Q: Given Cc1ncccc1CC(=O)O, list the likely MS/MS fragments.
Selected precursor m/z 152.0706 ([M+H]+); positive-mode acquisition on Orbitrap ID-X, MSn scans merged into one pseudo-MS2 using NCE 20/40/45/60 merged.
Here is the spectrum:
Short [up to 5%]	78.0337
Medium [5 to 30%]	134.0599, 65.0385, 95.0490, 79.0541, 96.0443, 92.0493, 51.0229, 66.0462
Tall [over 30%]	152.0705, 107.0728, 106.0650
